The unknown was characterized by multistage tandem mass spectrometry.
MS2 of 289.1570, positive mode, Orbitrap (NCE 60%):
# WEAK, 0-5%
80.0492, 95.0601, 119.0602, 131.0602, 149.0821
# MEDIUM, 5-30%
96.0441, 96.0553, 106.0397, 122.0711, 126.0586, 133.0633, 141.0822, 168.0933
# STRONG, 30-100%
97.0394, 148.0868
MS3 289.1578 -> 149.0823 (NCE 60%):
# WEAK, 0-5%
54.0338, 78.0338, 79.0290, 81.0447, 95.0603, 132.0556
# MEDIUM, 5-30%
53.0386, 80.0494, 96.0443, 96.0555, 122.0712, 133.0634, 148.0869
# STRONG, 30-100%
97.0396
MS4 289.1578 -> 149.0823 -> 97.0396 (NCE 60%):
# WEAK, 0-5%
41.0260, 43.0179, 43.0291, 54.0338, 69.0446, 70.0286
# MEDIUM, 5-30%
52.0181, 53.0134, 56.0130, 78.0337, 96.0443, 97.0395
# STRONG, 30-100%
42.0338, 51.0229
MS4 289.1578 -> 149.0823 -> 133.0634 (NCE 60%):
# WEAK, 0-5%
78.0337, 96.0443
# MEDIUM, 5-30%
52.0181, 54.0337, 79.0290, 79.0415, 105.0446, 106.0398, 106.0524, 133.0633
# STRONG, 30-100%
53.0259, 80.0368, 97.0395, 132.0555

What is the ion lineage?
C14H18FN6+ -(C7H9FN2)-> C7H9N4+ -(H2N)-> C7H7N3+
Adduct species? [M+H]+. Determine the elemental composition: C14H17FN6. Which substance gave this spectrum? 4-ethyl-5-fluoro-6-[4-(pyrimidin-2-yl)piperazin-1-yl]pyrimidine. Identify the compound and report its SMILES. C1CN(c2ncccn2)CCN1c1ncnc(CC)c1F.
